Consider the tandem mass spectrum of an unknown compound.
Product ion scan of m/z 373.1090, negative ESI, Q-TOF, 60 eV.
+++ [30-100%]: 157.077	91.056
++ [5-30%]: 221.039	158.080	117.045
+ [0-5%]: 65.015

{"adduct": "[M-H]-", "formula": "C16H18N6O3S", "name": "3-[3-(1-benzyl-1H-pyrazole-4-sulfonamido)-1H-pyrazol-1-yl]propanamide", "smiles": "NC(=O)CCn1ccc(NS(=O)(=O)c2cnn(Cc3ccccc3)c2)n1"}
